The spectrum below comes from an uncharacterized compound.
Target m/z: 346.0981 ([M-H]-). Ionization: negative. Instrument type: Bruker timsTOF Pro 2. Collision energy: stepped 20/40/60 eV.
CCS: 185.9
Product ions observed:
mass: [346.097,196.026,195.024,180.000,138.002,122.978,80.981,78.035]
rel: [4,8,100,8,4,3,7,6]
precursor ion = C15H16N5O3S-
formula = C15H17N5O3S
smiles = Cn1c(=O)c2cc(C(=O)NCCCn3ccnc3)sc2n(C)c1=O
